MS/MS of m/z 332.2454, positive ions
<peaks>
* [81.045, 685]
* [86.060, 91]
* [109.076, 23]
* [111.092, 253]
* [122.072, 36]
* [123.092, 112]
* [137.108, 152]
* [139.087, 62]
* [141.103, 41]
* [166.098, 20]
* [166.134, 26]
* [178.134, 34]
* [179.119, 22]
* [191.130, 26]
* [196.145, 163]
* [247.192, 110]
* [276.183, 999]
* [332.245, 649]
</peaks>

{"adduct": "[M+H]+", "candidate_formulas": "C16H34N3O2P (-2.2 ppm), C18H29N5O (+2.8 ppm), C17H34ClN3O (-2.8 ppm), C18H37NS2 (+4.2 ppm), C17H33NO5 (+6.8 ppm); 8 CHNOPSFCl formulas within 10 ppm", "formula": "C18H29N5O", "name": "(2R,3S)-N-[(1-tert-butyl-1H-pyrazol-4-yl)methyl]-2-(1,3,5-trimethyl-1H-pyrazol-4-yl)oxolan-3-amine", "smiles": "Cc1nn(C)c(C)c1C1OCCC1NCc1cnn(C(C)(C)C)c1", "instrument": "Bruker timsTOF Pro 2", "collision_energy": "stepped 20/40/60 eV", "ccs": "175.9"}
